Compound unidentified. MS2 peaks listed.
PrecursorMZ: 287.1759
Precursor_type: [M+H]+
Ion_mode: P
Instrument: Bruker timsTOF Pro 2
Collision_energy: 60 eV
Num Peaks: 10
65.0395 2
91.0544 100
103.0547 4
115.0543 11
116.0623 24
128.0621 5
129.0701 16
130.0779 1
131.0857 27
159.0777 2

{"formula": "C17H22N2O2", "groups": "amide; lactam; benzene ring", "smiles": "C1CCc2c(cccc2C(=O)NCC2(C)CCC(=O)N2)C1", "name": "N-[(2-methyl-5-oxopyrrolidin-2-yl)methyl]-5,6,7,8-tetrahydronaphthalene-1-carboxamide"}
